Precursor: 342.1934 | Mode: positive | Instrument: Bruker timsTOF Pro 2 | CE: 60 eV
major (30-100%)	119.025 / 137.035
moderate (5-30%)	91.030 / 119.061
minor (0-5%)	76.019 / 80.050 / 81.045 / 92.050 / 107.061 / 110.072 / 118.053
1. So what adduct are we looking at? [M+H]+
2. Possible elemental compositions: C15H32FNO2S2 (+0.8 ppm), C18H23N5O2 (+2.8 ppm), C12H25F2N5O4 (-3.9 ppm), C15H27N5O2S (-7.1 ppm); 32 CHNOPSFCl formulas within 10 ppm
3. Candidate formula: C18H23N5O2
4. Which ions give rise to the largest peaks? 137.035 C6H5N2O2+, 119.025 C6H3N2O+, 91.030 C5H3N2+
5. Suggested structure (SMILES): C#CCn1cc(CN(C)C(=O)Nc2ccc(OCC(C)C)nc2)cn1
